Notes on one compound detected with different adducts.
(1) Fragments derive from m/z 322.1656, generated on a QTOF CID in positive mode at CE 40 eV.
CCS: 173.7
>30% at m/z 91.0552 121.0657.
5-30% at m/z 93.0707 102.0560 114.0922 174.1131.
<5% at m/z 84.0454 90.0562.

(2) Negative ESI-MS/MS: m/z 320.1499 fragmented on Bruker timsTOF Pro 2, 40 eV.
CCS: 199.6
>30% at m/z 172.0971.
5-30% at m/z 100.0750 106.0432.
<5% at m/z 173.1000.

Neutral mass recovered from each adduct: 321.1583 from 322.1656 as [M+H]+; 321.1572 from 320.1499 as [M-H]-.
Formula: C17H23NO5
Fragments: from the [M-H]- precursor, 172.0971 C8H14NO3-, 106.0432 C7H6O-, 100.0750 C5H10NO-
Smiles: COc1ccccc1CC(=O)N(CCC(=O)O)C1CCOCC1
Name: 3-[2-(2-methoxyphenyl)-N-(oxan-4-yl)acetamido]propanoic acid
